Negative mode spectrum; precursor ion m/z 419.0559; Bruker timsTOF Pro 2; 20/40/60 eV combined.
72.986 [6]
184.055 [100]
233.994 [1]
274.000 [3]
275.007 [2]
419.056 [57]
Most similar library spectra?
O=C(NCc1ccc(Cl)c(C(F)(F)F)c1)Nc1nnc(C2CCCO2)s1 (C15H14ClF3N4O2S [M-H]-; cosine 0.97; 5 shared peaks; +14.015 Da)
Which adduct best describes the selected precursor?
[M-H]-
Which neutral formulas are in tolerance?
C16H16ClF3N4O2S (-0.7 ppm), C15H14F2N2O10 (+3.6 ppm), C14H10ClFN10O3 (+5.2 ppm); 305 CHNOPSFCl formulas within 10 ppm
What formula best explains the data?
C16H16ClF3N4O2S
Structural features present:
urea, benzene ring, trifluoromethyl, aryl chloride
Top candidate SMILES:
O=C(NCc1ccc(Cl)c(C(F)(F)F)c1)Nc1nnc(C2CCOCC2)s1
